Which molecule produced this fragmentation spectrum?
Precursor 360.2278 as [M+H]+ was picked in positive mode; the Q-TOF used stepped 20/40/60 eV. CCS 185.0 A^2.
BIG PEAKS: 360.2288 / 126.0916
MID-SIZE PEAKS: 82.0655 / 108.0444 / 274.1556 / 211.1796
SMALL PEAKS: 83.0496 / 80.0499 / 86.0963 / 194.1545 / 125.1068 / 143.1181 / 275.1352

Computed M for [M+H]+: 360.2278 - 1.0073 = 359.2205
formula_candidates=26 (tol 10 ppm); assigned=C20H29N3O3; error=-1.0 ppm; rdbe=8
Product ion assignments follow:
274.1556 C15H20N3O2+, loss of C5H10O
211.1796 C12H23N2O+, loss of C8H7NO2
126.0916 C7H12NO+, loss of C13H18N2O2
108.0444 C6H6NO+, loss of C14H24N2O2
83.0496 C5H7O+, loss of C15H23N3O2
82.0655 C5H8N+, loss of C15H22N2O3
80.0499 C5H6N+, loss of C15H24N2O3
Annotation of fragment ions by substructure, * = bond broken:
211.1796 *N1CCC(CC(=O)NC2CCCC2)CC1
126.0916 *CC(=O)NC1CCCC1
108.0444 *Cc1ccc(=O)[nH]c1
82.0655 *NC1CCCC1
Match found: C20H29N3O3 / O=C(CC1CCN(C(=O)CCc2ccc(=O)[nH]c2)CC1)NC1CCCC1
